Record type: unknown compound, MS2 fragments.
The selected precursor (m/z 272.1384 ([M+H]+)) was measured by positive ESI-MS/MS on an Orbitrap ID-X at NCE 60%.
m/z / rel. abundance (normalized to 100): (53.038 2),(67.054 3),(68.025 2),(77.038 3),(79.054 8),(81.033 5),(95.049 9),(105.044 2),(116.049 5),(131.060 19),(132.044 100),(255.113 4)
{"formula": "C15H17N3O2", "smiles": "NCc1ccc(-c2noc(C3CC4CCC3O4)n2)cc1"}
